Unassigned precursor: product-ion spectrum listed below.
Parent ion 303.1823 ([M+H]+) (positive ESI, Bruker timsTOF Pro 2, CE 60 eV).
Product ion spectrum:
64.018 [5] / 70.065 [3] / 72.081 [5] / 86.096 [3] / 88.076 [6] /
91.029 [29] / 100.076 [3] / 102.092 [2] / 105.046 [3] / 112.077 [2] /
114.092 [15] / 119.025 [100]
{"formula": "C16H22N4O2", "smiles": "CN1CCOC(CN(CC2CC2)C(=O)c2c[nH]c(C#N)c2)C1"}
